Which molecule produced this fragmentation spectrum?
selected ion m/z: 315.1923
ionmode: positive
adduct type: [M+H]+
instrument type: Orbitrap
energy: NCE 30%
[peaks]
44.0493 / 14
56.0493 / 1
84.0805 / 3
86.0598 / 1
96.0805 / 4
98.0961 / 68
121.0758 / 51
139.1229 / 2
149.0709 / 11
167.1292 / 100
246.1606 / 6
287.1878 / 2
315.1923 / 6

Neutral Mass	314.1855
Precursor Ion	C16H23N6O+
Fragments	246.1606 C14H20N3O+, 167.1292 C8H15N4+, 149.0709 C8H9N2O+, 121.0758 C7H9N2+, 98.0961 C6H12N+, 96.0805 C6H10N+, 84.0805 C5H10N+, 44.0493 C2H6N+
Diagnostic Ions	84.0805 = tetrahydropyridinium (piperidine type)
Formula	C16H22N6O
Smiles	c1cnnn1CC1CCCN(C(=O)C2CCc3cn[nH]c3C2)C1
